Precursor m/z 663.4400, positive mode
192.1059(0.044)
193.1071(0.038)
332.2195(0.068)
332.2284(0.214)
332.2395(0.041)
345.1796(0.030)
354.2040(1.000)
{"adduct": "[2M+H]+", "formula": "C20H29NO3", "precursor_ion": "C40H59N2O6+", "rdbe": "7", "instrument": "Bruker timsTOF Pro 2", "collision_energy": "40 eV", "ccs": "256.4"}
